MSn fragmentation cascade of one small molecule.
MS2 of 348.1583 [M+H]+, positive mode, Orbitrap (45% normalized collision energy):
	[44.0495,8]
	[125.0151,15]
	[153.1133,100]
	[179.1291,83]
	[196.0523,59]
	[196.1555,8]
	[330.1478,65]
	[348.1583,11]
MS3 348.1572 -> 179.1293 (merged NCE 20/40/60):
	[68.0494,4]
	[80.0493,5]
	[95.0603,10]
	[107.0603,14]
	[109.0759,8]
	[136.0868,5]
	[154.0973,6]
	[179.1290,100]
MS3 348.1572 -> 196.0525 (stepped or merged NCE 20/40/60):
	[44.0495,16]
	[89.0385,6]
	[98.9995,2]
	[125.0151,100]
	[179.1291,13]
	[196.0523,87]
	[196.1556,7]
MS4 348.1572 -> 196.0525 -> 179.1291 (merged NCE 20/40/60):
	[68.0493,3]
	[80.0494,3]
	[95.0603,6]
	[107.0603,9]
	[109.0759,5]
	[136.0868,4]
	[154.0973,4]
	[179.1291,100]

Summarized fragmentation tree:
C17H23ClN5O+ -(C8H8ClNO)-> C9H15N4+
C17H23ClN5O+ -(C7H12N4)-> C10H11ClNO+
1. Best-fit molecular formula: C17H22ClN5O
2. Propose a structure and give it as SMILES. Cc1cc(N(C)C)nc(NCCNC(=O)Cc2ccc(Cl)cc2)n1
